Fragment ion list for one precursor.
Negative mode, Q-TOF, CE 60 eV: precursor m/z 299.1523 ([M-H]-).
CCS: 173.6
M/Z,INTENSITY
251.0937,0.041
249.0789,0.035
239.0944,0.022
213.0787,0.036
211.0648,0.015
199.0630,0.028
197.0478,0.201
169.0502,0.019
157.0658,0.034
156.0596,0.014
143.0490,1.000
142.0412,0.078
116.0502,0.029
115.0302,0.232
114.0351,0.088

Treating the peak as [M-H]- leaves a neutral of 299.1523 + 1.0073 = 300.1596 Da.
Formula: C16H20N4O2, +3.2 ppm, RDBE 9 (one of 25 candidates at 10 ppm).
What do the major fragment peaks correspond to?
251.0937 C14H11N4O-, loss of C2H8O
213.0787 C11H9N4O-, loss of C5H10O
197.0478 C10H5N4O-, loss of C6H14O
157.0658 C11H9O-, loss of C5H10N4O
143.0490 C10H7O-, loss of C6H12N4O
142.0412 C8H4N3-, loss of C8H15NO2
114.0351 C8H4N-, loss of C8H15N3O2
Explained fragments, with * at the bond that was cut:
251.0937 *C1CCN(C(=O)c2cccc(-c3ncn[nH]3)c2)CC1*
142.0412 *c1cccc(-c2ncn[nH]2)c1
Structure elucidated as COC1CN(C(=O)c2cccc(-c3ncn[nH]3)c2)CCC1C; its formula is C16H20N4O2.
